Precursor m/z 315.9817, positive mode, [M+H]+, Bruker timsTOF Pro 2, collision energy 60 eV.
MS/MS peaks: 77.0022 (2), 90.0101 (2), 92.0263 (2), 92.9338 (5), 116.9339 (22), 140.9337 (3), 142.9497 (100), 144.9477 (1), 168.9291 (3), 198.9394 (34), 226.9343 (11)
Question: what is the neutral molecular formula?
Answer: C11H10BrNO5
Question: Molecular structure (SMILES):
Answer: CC(NC(=O)c1cc(Br)c2c(c1)OCO2)C(=O)O
